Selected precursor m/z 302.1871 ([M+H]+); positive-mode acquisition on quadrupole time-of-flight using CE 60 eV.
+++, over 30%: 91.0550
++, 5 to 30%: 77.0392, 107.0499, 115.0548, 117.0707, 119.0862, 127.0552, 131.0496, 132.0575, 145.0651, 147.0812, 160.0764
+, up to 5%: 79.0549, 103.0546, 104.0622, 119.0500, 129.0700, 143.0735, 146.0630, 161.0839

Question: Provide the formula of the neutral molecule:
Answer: C17H23N3O2
Question: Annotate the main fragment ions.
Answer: 132.0575 C7H6N3+, 117.0707 C9H9+, 115.0548 C9H7+, 107.0499 C7H7O+, 91.0550 C7H7+
Question: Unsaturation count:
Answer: 8
Question: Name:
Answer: N-[(3-tert-butyl-1,2,4-oxadiazol-5-yl)methyl]-2,3,4,5-tetrahydro-1-benzoxepin-3-amine
Question: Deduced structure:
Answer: CC(C)(C)c1noc(CNC2CCc3ccccc3OC2)n1
